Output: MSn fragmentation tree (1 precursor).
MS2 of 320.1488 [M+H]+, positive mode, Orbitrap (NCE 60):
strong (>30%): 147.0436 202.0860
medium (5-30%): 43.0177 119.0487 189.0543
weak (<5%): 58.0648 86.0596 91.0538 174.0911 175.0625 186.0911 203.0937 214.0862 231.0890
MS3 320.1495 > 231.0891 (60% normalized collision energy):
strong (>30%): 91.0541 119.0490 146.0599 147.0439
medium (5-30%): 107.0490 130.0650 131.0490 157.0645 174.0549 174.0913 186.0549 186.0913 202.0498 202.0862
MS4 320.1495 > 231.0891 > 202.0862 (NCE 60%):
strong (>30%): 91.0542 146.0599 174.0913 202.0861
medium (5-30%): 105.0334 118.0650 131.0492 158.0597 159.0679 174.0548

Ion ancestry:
C17H22NO5+ -(C4H9O2)-> C13H13NO3+ -(CHO)-> C12H12NO2+
Q: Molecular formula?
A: C17H21NO5
Q: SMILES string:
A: c1(O)ccc(C2C(C(C)=O)=C(O)C(=O)N2CCCOCC)cc1
Q: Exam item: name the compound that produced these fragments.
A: 4-acetyl-1-(3-ethoxypropyl)-3-hydroxy-5-(4-hydroxyphenyl)-1,5-dihydro-2H-pyrrol-2-one
